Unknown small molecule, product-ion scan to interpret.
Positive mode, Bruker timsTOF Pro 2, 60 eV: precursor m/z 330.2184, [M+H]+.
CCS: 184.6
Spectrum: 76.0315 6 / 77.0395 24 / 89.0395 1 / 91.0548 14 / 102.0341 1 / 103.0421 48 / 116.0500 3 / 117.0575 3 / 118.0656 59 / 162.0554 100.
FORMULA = C19H27N3O2
GROUPS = tertiary amine, benzene ring, piperazine
SMILES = CN1CCN(Cc2ccc3c(c2)oc(=O)n3C)C2(CCCCC2)C1
